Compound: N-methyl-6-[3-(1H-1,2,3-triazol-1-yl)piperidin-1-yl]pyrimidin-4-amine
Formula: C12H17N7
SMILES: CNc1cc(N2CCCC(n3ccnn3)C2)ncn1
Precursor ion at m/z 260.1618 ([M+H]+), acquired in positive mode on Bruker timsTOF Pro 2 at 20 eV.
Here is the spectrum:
260.162 (326, C12H18N7+), 232.157 (22), 191.130 (999, C10H15N4+), 177.114 (79, C9H13N4+), 163.098 (80, C8H11N4+), 151.098 (21, C7H11N4+), 138.090 (34, C6H10N4+), 137.083 (58, C6H9N4+)
